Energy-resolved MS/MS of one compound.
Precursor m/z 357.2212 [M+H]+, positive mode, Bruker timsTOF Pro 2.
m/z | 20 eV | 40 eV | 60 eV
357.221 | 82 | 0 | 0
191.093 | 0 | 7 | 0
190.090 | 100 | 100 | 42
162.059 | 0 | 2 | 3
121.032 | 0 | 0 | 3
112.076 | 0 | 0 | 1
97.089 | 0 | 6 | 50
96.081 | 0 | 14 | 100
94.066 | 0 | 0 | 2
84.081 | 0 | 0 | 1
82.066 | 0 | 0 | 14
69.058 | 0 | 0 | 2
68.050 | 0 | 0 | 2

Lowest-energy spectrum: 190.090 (C8H16NO2S+) on top. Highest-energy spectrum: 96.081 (C6H10N+) on top.
fragments: 190.090 C8H16NO2S+, 97.089 C6H11N+, 96.081 C6H10N+, 82.066 C5H8N+
formula: C18H32N2O3S
smiles: CCS(=O)(=O)CCN1CCCC1C(=O)N1CCCC1C1CCCC1
